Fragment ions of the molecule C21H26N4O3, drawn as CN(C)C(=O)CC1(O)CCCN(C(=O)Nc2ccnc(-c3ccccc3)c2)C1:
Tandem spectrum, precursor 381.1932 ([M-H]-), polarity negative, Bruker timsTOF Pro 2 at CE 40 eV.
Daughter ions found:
[96.045, 8];[98.061, 21];[167.119, 22];[168.081, 12];[169.077, 58];[195.056, 22];[251.118, 80];[294.125, 100]
Collision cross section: 194.7
